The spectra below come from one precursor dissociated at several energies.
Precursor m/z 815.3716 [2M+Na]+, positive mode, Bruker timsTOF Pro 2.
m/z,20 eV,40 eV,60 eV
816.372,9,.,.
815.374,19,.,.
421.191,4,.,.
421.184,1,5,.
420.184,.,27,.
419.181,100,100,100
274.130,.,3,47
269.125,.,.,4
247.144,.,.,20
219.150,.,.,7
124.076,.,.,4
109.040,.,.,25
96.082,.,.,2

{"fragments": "419.181 C20H24N6NaO3+, 274.130 C13H16N5O2+, 247.144 C14H19N2O2+, 109.040 C5H5N2O+", "formula": "C20H24N6O3", "smiles": "Cn1cc(-c2nc(C3CCCCCN3C(=O)c3noc4c3CCCC4)no2)cn1"}
